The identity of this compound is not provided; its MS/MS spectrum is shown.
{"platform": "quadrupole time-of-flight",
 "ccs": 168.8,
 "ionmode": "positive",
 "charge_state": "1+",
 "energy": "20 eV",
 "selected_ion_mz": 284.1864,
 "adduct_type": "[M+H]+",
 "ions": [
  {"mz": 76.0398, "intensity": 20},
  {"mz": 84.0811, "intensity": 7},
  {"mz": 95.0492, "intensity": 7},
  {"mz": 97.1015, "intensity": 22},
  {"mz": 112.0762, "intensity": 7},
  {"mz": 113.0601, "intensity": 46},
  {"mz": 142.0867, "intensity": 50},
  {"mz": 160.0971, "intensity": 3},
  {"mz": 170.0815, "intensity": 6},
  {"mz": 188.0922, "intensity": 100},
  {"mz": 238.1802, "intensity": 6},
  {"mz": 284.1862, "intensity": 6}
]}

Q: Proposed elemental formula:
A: C15H25NO4
Q: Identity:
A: 2-cyclopropyl-2-{2-[(4-methylcyclohexyl)oxy]acetamido}propanoic acid
Q: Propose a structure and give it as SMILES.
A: C1(C(C)(NC(=O)COC2CCC(C)CC2)C(=O)O)CC1
